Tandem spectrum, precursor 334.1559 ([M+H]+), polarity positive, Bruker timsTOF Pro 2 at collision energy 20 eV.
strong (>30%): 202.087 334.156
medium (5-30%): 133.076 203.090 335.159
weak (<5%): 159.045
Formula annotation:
C20H19N3O2
Any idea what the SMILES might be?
Cc1c(C(=O)NCCn2c(C)nc3ccccc32)oc2ccccc12
